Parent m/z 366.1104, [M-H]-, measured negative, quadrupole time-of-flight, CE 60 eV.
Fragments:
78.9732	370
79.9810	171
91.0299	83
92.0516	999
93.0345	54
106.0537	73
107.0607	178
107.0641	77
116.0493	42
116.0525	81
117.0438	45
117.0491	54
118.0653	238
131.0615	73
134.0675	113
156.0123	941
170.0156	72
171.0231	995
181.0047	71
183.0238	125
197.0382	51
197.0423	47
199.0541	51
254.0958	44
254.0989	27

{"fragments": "171.0231 C6H7N2O2S-, 156.0123 C6H6NO2S-, 78.9732 HNO2S-", "formula": "C14H20F3N3O3S", "groups": "alcohol; tertiary amine; aniline nitrogen; sulfonamide; benzene ring; piperazine; trifluoromethyl", "smiles": "NS(=O)(=O)c1ccccc1N1CCN(CC(O)CC(F)(F)F)CC1", "name": "2-[4-(4,4,4-trifluoro-2-hydroxybutyl)piperazin-1-yl]benzene-1-sulfonamide"}
